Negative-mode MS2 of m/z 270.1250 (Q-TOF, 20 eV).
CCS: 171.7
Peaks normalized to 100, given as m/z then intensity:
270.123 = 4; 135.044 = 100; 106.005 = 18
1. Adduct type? [M-H]-
2. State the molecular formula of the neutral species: C15H17N3O2
3. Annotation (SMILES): CCc1nc(C#N)c(NCCc2ccc(OC)cc2)o1
